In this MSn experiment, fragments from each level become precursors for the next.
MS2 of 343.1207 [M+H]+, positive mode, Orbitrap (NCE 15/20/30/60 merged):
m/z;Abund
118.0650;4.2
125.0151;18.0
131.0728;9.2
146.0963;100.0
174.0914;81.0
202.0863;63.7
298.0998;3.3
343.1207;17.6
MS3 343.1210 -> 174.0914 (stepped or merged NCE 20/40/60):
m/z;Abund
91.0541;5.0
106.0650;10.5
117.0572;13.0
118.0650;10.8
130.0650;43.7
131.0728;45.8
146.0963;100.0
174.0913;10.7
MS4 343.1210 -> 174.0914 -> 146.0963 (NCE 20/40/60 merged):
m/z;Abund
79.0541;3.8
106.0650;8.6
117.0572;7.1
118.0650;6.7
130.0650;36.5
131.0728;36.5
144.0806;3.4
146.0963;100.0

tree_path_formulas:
C19H20ClN2O2+ -(C8H8ClNO)-> C11H12NO+ -(CO)-> C10H12N+
{"formula": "C19H19ClN2O2", "smiles": "CC1(C)C(=O)N(CC(=O)NCc2ccccc2Cl)c2ccccc21", "name": "N-[(2-CHLOROPHENYL)METHYL]-2-(3,3-DIMETHYL-2-OXO-2,3-DIHYDRO-1H-INDOL-1-YL)ACETAMIDE"}
